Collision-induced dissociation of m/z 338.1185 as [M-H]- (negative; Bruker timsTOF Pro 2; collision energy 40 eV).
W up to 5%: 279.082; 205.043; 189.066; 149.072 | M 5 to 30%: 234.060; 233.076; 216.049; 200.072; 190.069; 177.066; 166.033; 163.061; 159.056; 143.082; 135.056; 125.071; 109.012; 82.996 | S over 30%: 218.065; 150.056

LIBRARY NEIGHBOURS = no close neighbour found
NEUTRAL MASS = 339.1253
FORMULA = C15H21N3O4S
PRECURSOR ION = C15H20N3O4S-
SMILES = CC(=O)NC(CC(=O)N1CCCC(O)(C(N)=O)C1)c1cccs1
